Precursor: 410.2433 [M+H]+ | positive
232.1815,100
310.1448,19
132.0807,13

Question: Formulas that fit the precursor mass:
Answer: C16H32F5N3O3 (-0.9 ppm), C24H31N3O3 (-1.3 ppm), C15H33FN7O3P (-1.5 ppm), C18H37Cl2N5O (-3.6 ppm); 27 CHNOPSFCl formulas within 5 ppm
Question: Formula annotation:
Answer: C24H31N3O3
Question: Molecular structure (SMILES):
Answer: CC(C)c1cc(C(=O)N2Cc3ccc(CN4CCN(C)CC4)cc3C2)c(O)cc1O
Question: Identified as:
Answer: Onalespib
Question: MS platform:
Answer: Orbitrap ID-X
Question: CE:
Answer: 30% (normalized)
